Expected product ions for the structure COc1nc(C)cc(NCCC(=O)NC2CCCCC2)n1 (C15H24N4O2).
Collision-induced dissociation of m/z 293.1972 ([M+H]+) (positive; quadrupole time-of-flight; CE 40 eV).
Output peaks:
Ion m/z	Abundance [%]	ion
72.0444	3	C3H6NO+
123.0556	14	C6H7N2O+
140.0824	9	C6H10N3O+
152.0825	100	C7H10N3O+
193.1091	10	C9H13N4O+
194.0929	3	C9H12N3O2+
293.1971	5	C15H25N4O2+
Collision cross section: 179.8
